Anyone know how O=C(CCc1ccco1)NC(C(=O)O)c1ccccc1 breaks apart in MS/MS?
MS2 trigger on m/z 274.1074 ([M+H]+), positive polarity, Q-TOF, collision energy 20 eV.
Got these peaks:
- 79.0545	3 = C6H7+
- 81.0340	46 = C5H5O+
- 106.0656	87 = C7H8N+
- 107.0496	8 = C7H7O+
- 135.0444	100 = C8H7O2+
- 152.0709	92 = C8H10NO2+
- 228.1026	9 = C14H14NO2+
Ion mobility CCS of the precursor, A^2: 162.4
